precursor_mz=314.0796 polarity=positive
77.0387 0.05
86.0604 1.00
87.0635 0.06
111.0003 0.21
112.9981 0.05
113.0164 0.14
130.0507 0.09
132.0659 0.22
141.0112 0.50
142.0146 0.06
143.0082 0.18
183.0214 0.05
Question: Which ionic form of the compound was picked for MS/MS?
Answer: [M+H]+
Question: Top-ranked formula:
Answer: C14H16ClNO5
Question: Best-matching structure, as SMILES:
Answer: O=C(O)C1COCCN1C(=O)CCOc1cccc(Cl)c1
Question: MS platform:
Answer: Bruker timsTOF Pro 2
Question: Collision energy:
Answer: 40 eV
Question: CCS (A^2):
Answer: 172.9
